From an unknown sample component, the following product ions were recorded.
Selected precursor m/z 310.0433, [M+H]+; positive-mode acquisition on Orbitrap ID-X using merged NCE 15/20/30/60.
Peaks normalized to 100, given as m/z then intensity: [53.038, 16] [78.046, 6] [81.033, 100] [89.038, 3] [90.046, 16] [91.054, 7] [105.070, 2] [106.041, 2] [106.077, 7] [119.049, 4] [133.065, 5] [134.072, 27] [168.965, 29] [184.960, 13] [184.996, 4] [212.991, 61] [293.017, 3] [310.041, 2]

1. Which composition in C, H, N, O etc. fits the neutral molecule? C14H16BrNO2
2. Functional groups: secondary amine; benzene ring; furan; aryl bromide
3. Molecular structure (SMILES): CCOc1ccc(Br)cc1CNCc1ccco1
